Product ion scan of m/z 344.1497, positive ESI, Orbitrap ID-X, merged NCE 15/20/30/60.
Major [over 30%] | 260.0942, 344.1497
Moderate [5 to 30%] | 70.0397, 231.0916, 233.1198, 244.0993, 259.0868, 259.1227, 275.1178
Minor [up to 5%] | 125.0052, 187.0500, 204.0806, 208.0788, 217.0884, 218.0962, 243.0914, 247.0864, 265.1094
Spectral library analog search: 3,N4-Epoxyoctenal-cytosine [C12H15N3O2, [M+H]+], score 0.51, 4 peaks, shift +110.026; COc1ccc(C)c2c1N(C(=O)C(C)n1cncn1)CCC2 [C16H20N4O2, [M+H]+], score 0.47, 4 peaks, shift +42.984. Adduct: [M+H]+. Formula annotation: C20H17N5O. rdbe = 15. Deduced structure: CCc1ccc(-c2cc(C(=O)Nn3cnnc3)c3ccccc3n2)cc1.
